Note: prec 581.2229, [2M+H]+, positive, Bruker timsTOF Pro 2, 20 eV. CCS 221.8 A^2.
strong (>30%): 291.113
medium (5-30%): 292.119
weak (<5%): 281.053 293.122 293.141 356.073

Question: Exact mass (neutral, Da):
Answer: 290.1067
Question: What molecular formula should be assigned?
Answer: C15H15FN2O3
